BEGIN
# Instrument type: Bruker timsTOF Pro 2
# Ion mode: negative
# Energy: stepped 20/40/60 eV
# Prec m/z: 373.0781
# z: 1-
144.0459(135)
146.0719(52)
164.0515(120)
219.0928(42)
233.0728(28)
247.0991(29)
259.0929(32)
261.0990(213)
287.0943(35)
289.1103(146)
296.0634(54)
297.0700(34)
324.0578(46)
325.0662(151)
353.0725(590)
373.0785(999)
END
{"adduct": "[M-H]-", "precursor_ion": "C17H14FN4O3S-", "fragments": "353.0725 C17H13N4O3S-, 325.0662 C17H13N2O3S-, 164.0515 C9H7FNO-, 146.0719 C8H8N3-, 144.0459 C9H6NO-", "formula": "C17H15FN4O3S", "groups": "lactam, aniline nitrogen, sulfonamide, benzene ring, pyrazole, aryl fluoride", "smiles": "Cc1cc2cn[nH]c2cc1NS(=O)(=O)c1cc2c(cc1F)NC(=O)CC2"}
